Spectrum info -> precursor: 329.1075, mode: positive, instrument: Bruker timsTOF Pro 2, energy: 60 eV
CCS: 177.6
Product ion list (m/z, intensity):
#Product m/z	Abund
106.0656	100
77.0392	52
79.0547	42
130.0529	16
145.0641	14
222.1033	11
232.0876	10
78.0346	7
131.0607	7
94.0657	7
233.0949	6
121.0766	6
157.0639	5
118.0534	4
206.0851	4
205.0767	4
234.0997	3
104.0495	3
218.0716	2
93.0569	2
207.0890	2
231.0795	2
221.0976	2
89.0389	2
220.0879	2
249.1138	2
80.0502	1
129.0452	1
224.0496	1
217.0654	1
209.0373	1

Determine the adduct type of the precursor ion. [M+H]+
Predicted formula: C16H16N4O2S
Structural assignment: Cc1cccnc1CNc1ncnc2ccc(S(C)(=O)=O)cc12
